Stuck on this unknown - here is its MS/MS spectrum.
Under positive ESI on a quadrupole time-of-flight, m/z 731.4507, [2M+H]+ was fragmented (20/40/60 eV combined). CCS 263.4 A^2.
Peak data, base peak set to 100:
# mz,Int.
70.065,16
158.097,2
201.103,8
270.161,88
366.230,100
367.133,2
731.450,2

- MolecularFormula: C21H27N5O
- Structure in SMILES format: Cc1n[nH]c(C)c1C1CCCN1C(=O)NCCc1c[nH]c2c(C)cccc12
- Identity: 2-(3,5-dimethyl-1H-pyrazol-4-yl)-N-[2-(7-methyl-1H-indol-3-yl)ethyl]pyrrolidine-1-carboxamide
